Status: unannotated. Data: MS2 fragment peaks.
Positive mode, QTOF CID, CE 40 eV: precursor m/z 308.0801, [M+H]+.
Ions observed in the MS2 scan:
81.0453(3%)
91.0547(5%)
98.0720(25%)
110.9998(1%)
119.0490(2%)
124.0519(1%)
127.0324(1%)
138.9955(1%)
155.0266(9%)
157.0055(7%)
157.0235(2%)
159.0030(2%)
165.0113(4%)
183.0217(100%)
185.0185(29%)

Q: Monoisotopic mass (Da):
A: 307.0724
Q: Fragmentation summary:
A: 183.0217 C9H8ClO2+; 155.0266 C8H8ClO+; 98.0720 C4H8N3+
Q: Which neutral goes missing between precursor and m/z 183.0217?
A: C5H7N3O
Q: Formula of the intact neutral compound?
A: C14H14ClN3O3
Q: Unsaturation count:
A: 9
Q: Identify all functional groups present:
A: amide, benzene ring, pyrazole, aryl chloride
Q: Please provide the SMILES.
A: Cn1ccc(NC(=O)Cc2cc(Cl)c3c(c2)OCCO3)n1
Q: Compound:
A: 2-(8-chloro-2,3-dihydro-1,4-benzodioxin-6-yl)-N-(1-methyl-1H-pyrazol-3-yl)acetamide
